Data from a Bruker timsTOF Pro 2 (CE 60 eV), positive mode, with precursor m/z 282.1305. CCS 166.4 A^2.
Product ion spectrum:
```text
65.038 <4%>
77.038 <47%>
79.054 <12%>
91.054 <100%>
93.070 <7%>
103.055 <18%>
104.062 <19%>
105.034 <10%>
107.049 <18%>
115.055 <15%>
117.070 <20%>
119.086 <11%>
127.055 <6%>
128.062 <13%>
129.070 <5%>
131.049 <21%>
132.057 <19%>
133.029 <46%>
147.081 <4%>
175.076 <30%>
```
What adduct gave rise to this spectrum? [M+H]+. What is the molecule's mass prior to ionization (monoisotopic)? 281.1227. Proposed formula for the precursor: C15H18F2NO2+. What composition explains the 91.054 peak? C7H7+. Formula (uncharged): C15H17F2NO2. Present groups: amide, benzene ring. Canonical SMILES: CC1(C)Cc2cc(C(=O)NC3CC3C(F)F)ccc2O1.
